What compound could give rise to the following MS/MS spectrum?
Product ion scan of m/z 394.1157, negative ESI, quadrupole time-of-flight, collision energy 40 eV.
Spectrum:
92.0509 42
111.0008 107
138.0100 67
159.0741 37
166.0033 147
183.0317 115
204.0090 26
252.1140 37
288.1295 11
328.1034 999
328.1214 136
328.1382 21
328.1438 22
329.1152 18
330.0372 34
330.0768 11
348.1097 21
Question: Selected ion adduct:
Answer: [M+HCOO]-
Question: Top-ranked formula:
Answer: C15H19ClF3N3O
Question: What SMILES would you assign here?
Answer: O=C(NCc1ccc(Cl)cc1)NCC1CCN(CC(F)(F)F)C1
Question: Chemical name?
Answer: 1-[(4-chlorophenyl)methyl]-3-{[1-(2,2,2-trifluoroethyl)pyrrolidin-3-yl]methyl}urea
